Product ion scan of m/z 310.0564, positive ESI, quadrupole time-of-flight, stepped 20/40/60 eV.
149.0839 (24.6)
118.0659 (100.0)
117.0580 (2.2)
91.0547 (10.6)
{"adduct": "[M+H]+", "formula": "C14H15NO3S2", "fragments": "149.0839 C9H11NO+, 118.0659 C8H8N+, 91.0547 C7H7+", "smiles": "Cc1ccc(S(=O)(=O)N2c3ccccc3CC2CO)s1"}
